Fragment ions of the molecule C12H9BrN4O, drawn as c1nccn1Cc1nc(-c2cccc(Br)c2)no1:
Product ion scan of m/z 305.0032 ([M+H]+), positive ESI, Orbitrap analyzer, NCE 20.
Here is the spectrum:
>30% at m/z 305.0029 [C12H10BrN4O+].
5-30% at m/z 81.0444 [C4H5N2+].
<5% at m/z 208.9707 [C8H6BrN2+].
